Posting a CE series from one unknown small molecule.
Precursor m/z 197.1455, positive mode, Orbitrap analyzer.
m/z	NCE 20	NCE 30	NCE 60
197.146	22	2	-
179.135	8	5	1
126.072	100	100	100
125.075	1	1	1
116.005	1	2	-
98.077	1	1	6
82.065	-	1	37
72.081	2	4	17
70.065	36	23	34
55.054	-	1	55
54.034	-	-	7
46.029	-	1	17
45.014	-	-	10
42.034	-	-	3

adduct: [M+H-H2O]+
formula: C9H19BN2O3
class: Carboxylic acids and derivatives / Amino acids, peptides, and analogues
smiles: CC(C)C(N)C(=O)N1CCCC1B(O)O
name: Talabostat
